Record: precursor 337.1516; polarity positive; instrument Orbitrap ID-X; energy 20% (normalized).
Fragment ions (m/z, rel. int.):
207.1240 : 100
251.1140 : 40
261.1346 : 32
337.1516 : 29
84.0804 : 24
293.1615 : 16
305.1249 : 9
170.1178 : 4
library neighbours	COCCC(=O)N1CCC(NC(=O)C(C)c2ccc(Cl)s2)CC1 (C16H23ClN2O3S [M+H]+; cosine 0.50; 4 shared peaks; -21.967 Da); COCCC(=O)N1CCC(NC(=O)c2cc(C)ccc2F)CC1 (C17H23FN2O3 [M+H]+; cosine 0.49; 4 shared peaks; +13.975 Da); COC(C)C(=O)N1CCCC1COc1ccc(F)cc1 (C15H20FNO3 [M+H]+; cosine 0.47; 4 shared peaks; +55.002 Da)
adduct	[M+H]+
formula	C15H20N4O5
precursor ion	C15H21N4O5+
diagnostic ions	84.0804 = tetrahydropyridinium (piperidine type)
groups	carboxylic acid, amide, methoxy, piperidine
smiles	COCCC(=O)N1CCC(NC(=O)c2cnc(C(=O)O)cn2)CC1
